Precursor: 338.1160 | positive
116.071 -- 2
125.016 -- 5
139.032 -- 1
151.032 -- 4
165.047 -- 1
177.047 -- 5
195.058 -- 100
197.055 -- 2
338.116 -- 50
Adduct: [M+H]+
Candidate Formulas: C17H20ClNO4 (+1.9 ppm), C11H15N9O2S (+5.3 ppm), C7H19Cl2F2N9 (-6.3 ppm); 67 CHNOPSFCl formulas within 10 ppm
Formula: C17H20ClNO4
Groups: carboxylic acid; amide; benzene ring; pyrrolidine; aryl chloride
Smiles: O=C(O)C1CCN(C(=O)C2(c3ccccc3Cl)CCOCC2)C1
Instrument: Bruker timsTOF Pro 2
Collision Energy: 20 eV
Ccs: 167.7
